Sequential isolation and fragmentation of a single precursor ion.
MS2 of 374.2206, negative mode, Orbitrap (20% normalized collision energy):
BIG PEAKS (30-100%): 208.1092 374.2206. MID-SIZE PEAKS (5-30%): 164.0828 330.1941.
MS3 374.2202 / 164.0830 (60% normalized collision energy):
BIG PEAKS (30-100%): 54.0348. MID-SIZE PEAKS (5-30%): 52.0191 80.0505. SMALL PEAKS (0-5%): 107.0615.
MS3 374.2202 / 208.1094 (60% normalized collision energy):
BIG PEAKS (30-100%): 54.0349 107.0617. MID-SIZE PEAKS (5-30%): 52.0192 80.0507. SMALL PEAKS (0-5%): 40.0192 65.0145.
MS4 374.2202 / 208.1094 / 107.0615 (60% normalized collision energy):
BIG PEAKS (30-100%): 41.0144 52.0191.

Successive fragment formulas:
C19H28N5O3-, minus C11H18N2O2 gives C8H10N3O-
C19H28N5O3-, minus C9H14N2O gives C10H14N3O2-, minus C4H7NO2 gives C6H7N2-
1. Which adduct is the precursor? [M-H]-
2. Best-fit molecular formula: C19H29N5O3
3. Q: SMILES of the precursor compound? Cc1c(CN(C)C(=O)c2n[nH]c3c2CC(C)OC3C)c(C)nn1CCOC
